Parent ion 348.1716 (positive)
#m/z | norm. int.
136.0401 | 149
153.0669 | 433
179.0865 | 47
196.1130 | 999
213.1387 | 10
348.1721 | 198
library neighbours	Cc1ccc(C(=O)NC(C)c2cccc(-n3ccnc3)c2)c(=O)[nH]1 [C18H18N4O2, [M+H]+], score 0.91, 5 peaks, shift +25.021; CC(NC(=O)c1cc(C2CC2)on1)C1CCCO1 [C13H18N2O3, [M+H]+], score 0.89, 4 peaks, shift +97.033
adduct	[M+H]+
neutral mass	347.1634
formula	C21H21N3O2
fragments	196.1130 C14H14N+; 153.0669 C7H9N2O2+; 136.0401 C7H6NO2+
smiles	Cc1ccc(CC(NC(=O)c2c[nH]c(C)cc2=O)c2cccnc2)cc1
instrument	Bruker timsTOF Pro 2
collision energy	20 eV
ccs	190.3
